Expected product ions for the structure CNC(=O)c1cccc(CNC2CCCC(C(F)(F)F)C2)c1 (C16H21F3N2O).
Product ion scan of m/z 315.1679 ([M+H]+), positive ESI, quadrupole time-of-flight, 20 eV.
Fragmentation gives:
strong (>30%): 148.0766 315.1686
medium (5-30%): 119.0502 165.1033
CCS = 177.1
